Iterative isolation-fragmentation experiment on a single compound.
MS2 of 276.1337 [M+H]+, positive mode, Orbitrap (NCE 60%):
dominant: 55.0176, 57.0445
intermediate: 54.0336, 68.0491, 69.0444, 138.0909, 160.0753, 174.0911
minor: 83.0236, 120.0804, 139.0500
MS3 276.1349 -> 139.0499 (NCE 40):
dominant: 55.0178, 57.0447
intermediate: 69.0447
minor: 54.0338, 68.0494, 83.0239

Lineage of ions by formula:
C14H18N3O3+ -(C8H11NO)-> C6H7N2O2+
1. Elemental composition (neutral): C14H17N3O3
2. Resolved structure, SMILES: CCc1ccc(O)c(NC(=O)CCc2nc(C)no2)c1
